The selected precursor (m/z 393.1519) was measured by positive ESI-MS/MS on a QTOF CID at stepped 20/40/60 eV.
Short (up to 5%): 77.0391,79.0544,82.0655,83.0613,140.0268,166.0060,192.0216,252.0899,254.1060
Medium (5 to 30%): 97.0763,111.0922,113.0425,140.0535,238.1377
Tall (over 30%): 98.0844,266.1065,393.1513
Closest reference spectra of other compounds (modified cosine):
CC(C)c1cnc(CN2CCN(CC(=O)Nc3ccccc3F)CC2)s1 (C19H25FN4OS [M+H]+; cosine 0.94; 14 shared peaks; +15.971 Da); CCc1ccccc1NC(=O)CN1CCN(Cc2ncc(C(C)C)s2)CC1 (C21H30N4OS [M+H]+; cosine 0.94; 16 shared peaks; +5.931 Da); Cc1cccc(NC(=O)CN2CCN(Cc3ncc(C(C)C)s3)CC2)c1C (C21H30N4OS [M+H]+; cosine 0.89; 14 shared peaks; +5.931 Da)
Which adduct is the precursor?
[M+H]+
What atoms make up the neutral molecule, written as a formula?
C19H25ClN4OS
Which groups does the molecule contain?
amide; tertiary amine; benzene ring; piperazine; thiazole; aryl chloride
Output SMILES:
CC(C)c1cnc(CN2CCN(CC(=O)Nc3ccccc3Cl)CC2)s1
Proposed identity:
N-(2-chlorophenyl)-2-(4-{[5-(propan-2-yl)-1,3-thiazol-2-yl]methyl}piperazin-1-yl)acetamide
